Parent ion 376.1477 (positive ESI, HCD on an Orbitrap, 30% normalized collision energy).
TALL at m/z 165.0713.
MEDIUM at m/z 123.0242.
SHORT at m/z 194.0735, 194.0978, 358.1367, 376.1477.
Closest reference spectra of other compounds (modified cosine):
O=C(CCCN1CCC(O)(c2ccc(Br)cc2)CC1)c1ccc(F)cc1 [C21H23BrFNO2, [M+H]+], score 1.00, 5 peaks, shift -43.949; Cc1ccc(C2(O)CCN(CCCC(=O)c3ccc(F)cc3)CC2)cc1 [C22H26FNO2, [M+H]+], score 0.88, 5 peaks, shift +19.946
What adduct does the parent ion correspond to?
[M+H]+
Give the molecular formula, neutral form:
C21H23ClFNO2
Which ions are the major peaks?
358.1367 C21H22ClFNO+; 165.0713 C10H10FO+; 123.0242 C7H4FO+
Groups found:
ketone, alcohol, tertiary amine, benzene ring, piperidine, aryl fluoride, aryl chloride
Compound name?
haloperidol
Annotation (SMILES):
O=C(CCCN1CCC(O)(c2ccc(Cl)cc2)CC1)c1ccc(F)cc1
